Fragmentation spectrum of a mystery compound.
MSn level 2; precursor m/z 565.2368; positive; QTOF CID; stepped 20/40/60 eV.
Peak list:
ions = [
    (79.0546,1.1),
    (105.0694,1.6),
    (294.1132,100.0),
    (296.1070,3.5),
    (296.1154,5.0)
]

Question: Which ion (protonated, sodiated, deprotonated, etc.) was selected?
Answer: [2M+Na]+
Question: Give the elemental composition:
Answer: C13H21NO3S
Question: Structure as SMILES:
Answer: C(c1ccccc1C)S(=O)(=O)NCC(O)CCC
